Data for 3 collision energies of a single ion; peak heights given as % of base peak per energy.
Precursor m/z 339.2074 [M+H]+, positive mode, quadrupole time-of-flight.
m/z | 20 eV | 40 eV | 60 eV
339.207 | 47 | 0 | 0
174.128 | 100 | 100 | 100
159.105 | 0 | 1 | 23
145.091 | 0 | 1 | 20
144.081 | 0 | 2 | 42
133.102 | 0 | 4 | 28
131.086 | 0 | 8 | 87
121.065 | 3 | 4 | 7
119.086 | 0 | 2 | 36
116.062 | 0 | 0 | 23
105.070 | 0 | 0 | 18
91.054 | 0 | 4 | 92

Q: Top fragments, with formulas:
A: 174.128 C12H16N+, 159.105 C11H13N+, 145.091 C10H11N+, 144.081 C10H10N+, 133.102 C10H13+, 131.086 C10H11+, 119.086 C9H11+, 116.062 C9H8+
Q: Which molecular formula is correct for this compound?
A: C21H26N2O2
Q: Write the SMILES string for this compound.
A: COc1ccccc1CNC(=O)C(C)N1CCc2cc(C)ccc2C1
